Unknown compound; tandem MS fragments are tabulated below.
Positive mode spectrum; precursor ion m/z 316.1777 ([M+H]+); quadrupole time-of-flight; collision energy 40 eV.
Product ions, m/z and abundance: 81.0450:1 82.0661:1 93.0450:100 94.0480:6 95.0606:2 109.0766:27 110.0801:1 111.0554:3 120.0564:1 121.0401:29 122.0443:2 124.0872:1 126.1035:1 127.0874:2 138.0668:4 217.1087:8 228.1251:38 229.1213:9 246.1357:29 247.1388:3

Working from [M+H]+: M = 316.1777 - 1.0073 = 315.1704 Da.
Formula: C16H21N5O2, +2.9 ppm, RDBE 9 (one of 24 candidates at 10 ppm).
Annotated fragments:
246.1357 C12H16N5O+, loss of C4H6O
228.1251 C12H14N5+, loss of C4H8O2
121.0401 C6H5N2O+, loss of C10H17N3O
109.0766 C6H9N2+, loss of C10H13N3O2
93.0450 C5H5N2+, loss of C11H17N3O2
Possible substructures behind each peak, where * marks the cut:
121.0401 *C(=O)c1cnc(C)cn1
93.0450 *c1cnc(C)cn1
Answer: C16H21N5O2, Cc1cnc(C(=O)N2CCCC(c3noc(C(C)C)n3)C2)cn1
